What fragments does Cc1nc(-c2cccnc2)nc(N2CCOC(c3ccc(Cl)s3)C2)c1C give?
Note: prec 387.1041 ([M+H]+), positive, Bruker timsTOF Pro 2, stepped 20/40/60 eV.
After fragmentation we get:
# m/z	rel. int. [%]	Ion
105.045	9.6	C6H5N2+
200.113	10.3
211.098	9.3	C12H11N4+
213.114	18.2	C12H13N4+
227.130	22.0	C13H15N4+
239.129	14.7	C14H15N4+
387.104	100.0	C19H20ClN4OS+
CCS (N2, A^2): 190.4
